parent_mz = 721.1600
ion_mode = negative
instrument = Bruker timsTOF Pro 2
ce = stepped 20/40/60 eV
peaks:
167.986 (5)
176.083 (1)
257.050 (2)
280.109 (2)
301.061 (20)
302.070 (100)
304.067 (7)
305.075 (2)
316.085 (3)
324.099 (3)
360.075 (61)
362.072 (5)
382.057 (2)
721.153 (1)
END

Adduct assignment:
[2M-H]-
What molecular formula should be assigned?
C17H16ClN3O4
Can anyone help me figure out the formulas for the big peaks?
360.075 C17H15ClN3O4-; 324.099 C17H14N3O4-; 316.085 C16H15ClN3O2-; 302.070 C15H13ClN3O2-; 167.986 C7H3ClNO2-
What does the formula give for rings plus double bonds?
11
Candidate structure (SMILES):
O=C(O)COc1ccc(NC(=O)C2CCc3ncncc3C2)cc1Cl
